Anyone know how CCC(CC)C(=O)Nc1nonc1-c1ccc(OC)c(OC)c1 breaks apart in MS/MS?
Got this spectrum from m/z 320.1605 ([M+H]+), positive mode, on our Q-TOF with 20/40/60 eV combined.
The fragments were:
w, up to 5%: [180.0664 204.0773]
m, 5 to 30%: [92.0497 120.0447 148.0400 165.0555 177.0669 191.1075 193.0743 205.0613 222.0882 261.1246 275.1398 320.1608]
s, over 30%: [163.0635 290.1632]
